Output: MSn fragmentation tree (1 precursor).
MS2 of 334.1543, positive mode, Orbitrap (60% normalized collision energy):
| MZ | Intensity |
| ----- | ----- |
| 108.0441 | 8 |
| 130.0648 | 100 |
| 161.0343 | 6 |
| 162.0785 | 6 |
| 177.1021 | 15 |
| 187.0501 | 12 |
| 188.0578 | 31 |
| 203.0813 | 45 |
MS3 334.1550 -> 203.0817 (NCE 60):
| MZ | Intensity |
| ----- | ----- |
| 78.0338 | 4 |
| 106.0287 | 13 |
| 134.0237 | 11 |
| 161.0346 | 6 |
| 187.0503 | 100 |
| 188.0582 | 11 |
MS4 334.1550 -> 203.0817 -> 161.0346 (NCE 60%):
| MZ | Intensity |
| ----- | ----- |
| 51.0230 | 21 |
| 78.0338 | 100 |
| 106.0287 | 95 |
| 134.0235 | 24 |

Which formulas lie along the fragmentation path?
C20H20N3O2+ -(C9H9N)-> C11H11N2O2+ -(C3H6)-> C8H5N2O2+
Question: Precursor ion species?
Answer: [M+H]+
Question: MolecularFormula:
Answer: C20H19N3O2
Question: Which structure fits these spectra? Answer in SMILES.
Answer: CC(C)c1nc2cc(NC(=O)Cc3c[nH]c4ccccc34)ccc2o1
